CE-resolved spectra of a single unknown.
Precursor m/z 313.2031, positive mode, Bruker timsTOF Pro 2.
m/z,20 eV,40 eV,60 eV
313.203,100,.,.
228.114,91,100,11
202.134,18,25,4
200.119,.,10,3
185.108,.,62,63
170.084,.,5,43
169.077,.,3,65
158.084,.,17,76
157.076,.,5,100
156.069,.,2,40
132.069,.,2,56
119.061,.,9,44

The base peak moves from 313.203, C18H25N4O+, at the lowest energy to 157.076, C10H9N2+, at the highest.
Precursor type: [M+H]+
Which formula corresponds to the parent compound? C18H24N4O
Structure, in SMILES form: O=C(NCC1CCC1)N1CCC(c2nc3ccccc3[nH]2)CC1
